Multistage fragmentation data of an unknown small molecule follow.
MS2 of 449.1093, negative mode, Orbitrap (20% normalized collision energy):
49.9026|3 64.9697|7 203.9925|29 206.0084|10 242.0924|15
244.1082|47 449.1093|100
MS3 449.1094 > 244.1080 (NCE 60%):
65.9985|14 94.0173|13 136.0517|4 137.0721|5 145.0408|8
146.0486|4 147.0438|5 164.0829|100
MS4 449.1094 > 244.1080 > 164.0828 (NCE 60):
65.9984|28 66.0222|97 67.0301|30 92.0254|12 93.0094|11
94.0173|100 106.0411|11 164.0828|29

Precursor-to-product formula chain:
C20H19F2N4O4S- -(C7H5F2NO2S)-> C13H14N3O2- -(C5H4O)-> C8H10N3O-
Adduct: [M-H]-
Formula: C20H20F2N4O4S
Smiles: O=S(=O)(NCc1cc(F)ccc1F)c1cc(-c2[nH]ncc2C(=O)N2CCCC2)oc1C
Name: N-[(2,5-DIFLUOROPHENYL)METHYL]-2-METHYL-5-[4-(PYRROLIDINE-1-CARBONYL)-1H-PYRAZOL-5-YL]FURAN-3-SULFONAMIDE
